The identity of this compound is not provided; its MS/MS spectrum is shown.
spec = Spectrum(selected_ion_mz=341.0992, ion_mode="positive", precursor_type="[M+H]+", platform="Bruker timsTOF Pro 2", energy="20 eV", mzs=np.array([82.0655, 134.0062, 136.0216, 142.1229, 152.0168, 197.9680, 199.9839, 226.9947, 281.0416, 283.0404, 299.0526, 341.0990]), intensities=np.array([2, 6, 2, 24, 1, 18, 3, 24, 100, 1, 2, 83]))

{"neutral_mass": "340.0915", "formula": "C15H20N2O3S2", "rdbe": "7", "smiles": "c1(S(=O)(=O)N2CCCC(OCCC)C2)cnc2ccsc2c1"}
